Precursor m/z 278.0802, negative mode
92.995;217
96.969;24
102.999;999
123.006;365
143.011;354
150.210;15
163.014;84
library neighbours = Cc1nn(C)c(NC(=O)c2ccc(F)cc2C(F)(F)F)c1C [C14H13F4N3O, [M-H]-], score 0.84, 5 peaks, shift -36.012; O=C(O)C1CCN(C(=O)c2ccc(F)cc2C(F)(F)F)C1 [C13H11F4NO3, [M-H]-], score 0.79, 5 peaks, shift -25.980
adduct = [M-H]-
formula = C12H13F4NO2
fragments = 143.011 C7H2F3-
smiles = c1(C(F)(F)F)cc(F)ccc1C(=O)NC(CC)CO
instrument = Bruker timsTOF Pro 2
collision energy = 60 eV
ccs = 163.5
